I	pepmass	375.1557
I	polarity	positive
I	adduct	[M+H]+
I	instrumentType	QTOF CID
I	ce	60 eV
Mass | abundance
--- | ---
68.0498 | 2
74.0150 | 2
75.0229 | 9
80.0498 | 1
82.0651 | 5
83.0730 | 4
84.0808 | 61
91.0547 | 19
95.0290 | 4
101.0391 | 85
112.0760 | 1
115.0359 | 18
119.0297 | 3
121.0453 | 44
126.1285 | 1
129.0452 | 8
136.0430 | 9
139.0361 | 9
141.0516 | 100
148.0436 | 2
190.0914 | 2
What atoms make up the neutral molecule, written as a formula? C17H24F2N2O3S
Tentative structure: CCCS(=O)(=O)N1CCCC(C(=O)NC(C)c2ccc(F)c(F)c2)C1
